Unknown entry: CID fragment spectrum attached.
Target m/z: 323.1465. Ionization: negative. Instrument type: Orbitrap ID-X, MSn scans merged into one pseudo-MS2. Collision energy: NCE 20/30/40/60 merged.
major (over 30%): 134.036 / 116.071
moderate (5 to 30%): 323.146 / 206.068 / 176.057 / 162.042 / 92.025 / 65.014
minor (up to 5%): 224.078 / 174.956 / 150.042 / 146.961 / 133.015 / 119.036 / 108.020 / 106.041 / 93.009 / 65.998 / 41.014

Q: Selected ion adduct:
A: [M-H]-
Q: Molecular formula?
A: C13H20N6O4
Q: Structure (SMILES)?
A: c1nc2c(=O)nc(N)[nH]c2n1COCCOC(=O)C(N)C(C)C
Q: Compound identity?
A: Valacyclovir
